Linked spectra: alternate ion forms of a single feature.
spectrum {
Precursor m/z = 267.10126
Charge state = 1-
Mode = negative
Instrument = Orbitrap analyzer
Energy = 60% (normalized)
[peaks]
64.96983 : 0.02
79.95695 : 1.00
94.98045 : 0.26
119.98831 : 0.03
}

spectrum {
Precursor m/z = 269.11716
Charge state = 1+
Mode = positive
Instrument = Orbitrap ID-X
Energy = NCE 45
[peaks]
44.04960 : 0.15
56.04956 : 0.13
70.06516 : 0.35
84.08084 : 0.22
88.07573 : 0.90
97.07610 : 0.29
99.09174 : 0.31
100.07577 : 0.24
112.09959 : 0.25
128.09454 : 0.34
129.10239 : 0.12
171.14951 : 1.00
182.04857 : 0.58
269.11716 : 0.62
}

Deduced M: 268.1085 from 267.10126 as [M-H]-; 268.1099 from 269.11716 as [M+H]+.
Formula: C9H20N2O5S
Fragments: from the [M-H]- precursor, 94.98045 CH3O3S-; 79.95695 O3S-
Class: Diazinanes / Piperazines
Smiles: OCCN1CCN(CC(O)CS(=O)(=O)O)CC1
Name: HEPPSO
